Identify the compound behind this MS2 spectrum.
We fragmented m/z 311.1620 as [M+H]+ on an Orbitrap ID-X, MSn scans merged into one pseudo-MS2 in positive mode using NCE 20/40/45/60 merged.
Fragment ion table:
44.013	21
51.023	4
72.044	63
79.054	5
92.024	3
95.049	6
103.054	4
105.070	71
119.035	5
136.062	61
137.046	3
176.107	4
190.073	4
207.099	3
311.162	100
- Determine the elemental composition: C16H18N6O
- Can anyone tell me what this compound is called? 3-(6-amino-9H-purin-9-yl)-N-[(1S)-1-phenylethyl]propanamide
- Structure, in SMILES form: c12ncnc(N)c1ncn2CCC(=O)NC(C)c1ccccc1
